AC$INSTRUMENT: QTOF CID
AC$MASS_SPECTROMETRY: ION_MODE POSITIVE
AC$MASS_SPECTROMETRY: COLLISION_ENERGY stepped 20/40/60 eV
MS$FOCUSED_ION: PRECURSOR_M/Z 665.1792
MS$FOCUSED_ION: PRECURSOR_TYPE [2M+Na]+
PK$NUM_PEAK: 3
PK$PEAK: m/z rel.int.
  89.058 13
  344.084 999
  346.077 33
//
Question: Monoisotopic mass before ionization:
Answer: 321.0947
Question: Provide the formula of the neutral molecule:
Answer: C15H16FN3O2S
Question: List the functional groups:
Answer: amide; benzene ring; thiazole; aryl fluoride
Question: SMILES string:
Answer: Cc1nc(Cc2ccc(F)cc2)sc1C(=O)NC(C)C(N)=O
